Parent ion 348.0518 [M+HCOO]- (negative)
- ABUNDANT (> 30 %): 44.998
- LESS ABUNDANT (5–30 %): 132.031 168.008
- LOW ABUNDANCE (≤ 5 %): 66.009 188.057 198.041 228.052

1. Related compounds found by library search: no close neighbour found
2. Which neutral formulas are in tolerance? C10H11ClFN5O3 (+0.5 ppm), C12H15Cl2N3O2 (-1.8 ppm), C8H18NO7PS (-1.9 ppm), C8H15F2N3O3S2 (+4.3 ppm), C12H10N5O3P (+4.9 ppm); 27 CHNOPSFCl formulas within 5 ppm
3. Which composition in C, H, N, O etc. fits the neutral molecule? C10H11ClFN5O3
4. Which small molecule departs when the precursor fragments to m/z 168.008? C6H9FO5
5. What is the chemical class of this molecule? Purine nucleosides / Purine 2-deoxyribonucleosides
6. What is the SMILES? Nc1nc(Cl)nc2c1ncn2C1OC(CO)C(O)C1F
7. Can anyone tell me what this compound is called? Clofarabine
8. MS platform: Orbitrap ID-X
9. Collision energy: NCE 60%
